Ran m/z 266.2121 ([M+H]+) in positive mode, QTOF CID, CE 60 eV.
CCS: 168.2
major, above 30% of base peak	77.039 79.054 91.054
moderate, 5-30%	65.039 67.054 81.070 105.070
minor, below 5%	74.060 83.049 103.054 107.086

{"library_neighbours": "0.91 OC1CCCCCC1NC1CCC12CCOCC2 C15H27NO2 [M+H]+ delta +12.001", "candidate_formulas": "C13H28FNO3 (-1.9 ppm), C16H27NO2 (+2.4 ppm), C9H24FN7O (+8.2 ppm); 5 CHNOPSFCl formulas within 10 ppm", "formula": "C16H27NO2", "fragments": "105.070 C8H9+; 91.054 C7H7+; 81.070 C6H9+; 79.054 C6H7+; 77.039 C6H5+", "groups": "amide", "smiles": "C1(CCC(=O)NC2CCOC(C3CC3)C2)CCCC1"}
